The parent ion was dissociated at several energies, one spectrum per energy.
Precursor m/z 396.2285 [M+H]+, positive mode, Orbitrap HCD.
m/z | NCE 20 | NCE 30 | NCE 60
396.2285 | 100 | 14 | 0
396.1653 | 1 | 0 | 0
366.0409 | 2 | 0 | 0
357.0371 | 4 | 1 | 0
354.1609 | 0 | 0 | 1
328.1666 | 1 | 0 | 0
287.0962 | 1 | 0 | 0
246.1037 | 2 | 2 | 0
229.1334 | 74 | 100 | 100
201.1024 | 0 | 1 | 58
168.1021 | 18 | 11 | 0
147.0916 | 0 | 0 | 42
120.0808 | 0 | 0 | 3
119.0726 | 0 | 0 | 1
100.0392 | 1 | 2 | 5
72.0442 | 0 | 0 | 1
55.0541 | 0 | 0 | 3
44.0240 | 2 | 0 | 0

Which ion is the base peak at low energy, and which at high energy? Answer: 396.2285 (C23H30N3O3+) and 229.1334 (C14H17N2O+), respectively.
Annotate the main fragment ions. 229.1334 C14H17N2O+, 201.1024 C12H13N2O+, 168.1021 C9H14NO2+, 147.0916 C9H11N2+. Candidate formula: C23H29N3O3. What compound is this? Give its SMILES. O=C(NC1CCCC1)C1CC(=O)N(c2ccc3c(c2)CCN3C(=O)C2CCC2)C1.
